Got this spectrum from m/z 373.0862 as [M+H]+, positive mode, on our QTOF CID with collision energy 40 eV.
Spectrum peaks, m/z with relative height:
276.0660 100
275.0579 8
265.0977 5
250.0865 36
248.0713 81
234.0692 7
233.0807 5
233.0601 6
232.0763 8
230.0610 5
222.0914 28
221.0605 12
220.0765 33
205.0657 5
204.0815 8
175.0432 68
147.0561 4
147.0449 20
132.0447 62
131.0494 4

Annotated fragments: 276.0660 C17H10NO3+, 250.0865 C16H12NO2+, 248.0713 C16H10NO2+, 222.0914 C15H12NO+, 221.0605 C15H9O2+, 220.0765 C15H10NO+, 147.0449 C9H7O2+, 132.0447 C8H6NO+
If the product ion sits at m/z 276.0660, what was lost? CH7NO2S
Elemental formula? C18H16N2O5S
Sum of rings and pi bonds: 12
Top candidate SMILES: CS(=O)(=O)Cc1c(C(=O)Nc2cccc(C(N)=O)c2)oc2ccccc12
Which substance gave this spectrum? N-(3-carbamoylphenyl)-3-(methanesulfonylmethyl)-1-benzofuran-2-carboxamide
